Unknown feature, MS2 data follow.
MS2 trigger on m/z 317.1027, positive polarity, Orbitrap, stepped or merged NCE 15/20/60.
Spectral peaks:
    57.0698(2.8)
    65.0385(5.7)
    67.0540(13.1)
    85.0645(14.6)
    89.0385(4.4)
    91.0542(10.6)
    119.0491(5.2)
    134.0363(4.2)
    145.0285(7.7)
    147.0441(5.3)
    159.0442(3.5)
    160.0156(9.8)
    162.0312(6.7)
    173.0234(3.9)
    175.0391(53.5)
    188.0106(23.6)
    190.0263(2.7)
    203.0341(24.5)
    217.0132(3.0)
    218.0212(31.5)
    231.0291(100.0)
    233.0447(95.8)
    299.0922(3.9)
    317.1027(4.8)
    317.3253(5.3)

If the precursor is [M+H]+, then M = 317.1027 - 1.0073 = 316.0954 Da.
At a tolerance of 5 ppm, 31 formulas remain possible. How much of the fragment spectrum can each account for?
C8H18FN4O6P +2.0 ppm, 76%
C17H16O6 +2.3 ppm, 97%
C15H18F2O3S +3.0 ppm, 96%
Result: C17H16O6 (+2.3 ppm, RDBE 10). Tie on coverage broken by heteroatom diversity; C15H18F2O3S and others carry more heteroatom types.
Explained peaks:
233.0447 C12H9O5+, loss of C5H8O
231.0291 C12H7O5+, loss of C5H10O
218.0212 C11H6O5+, loss of C6H11O
203.0341 C11H7O4+, loss of C6H10O2
188.0106 C10H4O4+, loss of C7H13O2
175.0391 C10H7O3+, loss of C7H10O3
85.0645 C5H9O+, loss of C12H8O5
67.0540 C5H7+, loss of C12H10O6
65.0385 C5H5+, loss of C12H12O6
Fragment-to-structure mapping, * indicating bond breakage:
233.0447 *Oc1c2occc2c(OC)c2ccc(=O)oc12
231.0291 *Oc1c2occc2c(OC)c2ccc(=O)oc12
218.0212 *Oc1c2ccoc2c(O*)c2oc(=O)ccc12
85.0645 *CC1OC1(C)C
What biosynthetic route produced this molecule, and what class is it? Shikimates and Phenylpropanoids > Coumarins > Furocoumarins
Dominant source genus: Angelica
Solution: Byakangelicol (C17H16O6), SMILES COc1c2ccoc2c(OCC2OC2(C)C)c2oc(=O)ccc12.
